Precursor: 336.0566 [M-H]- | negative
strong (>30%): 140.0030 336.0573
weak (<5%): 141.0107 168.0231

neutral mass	337.0636
formula	C17H17Cl2NO2
fragments	141.0107 C7H6ClO-
groups	phenol; tertiary amine; benzene ring; morpholine; aryl chloride
smiles	Oc1cccc(CN2CCOC(c3ccc(Cl)cc3)C2)c1Cl
instrument	Bruker timsTOF Pro 2
collision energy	40 eV
ccs	182.6
